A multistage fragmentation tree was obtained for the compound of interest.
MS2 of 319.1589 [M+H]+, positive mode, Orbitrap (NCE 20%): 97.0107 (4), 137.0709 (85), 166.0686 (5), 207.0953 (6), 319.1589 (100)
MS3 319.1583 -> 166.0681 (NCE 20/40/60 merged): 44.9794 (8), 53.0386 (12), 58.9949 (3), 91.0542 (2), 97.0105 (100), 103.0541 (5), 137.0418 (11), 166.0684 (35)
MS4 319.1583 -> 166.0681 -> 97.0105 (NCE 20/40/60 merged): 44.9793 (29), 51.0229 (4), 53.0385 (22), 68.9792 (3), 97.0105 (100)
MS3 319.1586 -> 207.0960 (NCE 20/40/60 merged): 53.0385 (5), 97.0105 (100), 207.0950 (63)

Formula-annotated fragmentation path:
C16H23N4OS+ -(C7H11N3O)-> C9H12NS+ -(C4H7N)-> C5H5S+
FORMULA: C16H22N4OS
NAME: 1,3,5-trimethyl-N-{1-[(thiophen-3-yl)methyl]pyrrolidin-3-yl}-1H-pyrazole-4-carboxamide
SMILES: Cc1nn(C)c(C)c1C(=O)NC1CCN(Cc2ccsc2)C1
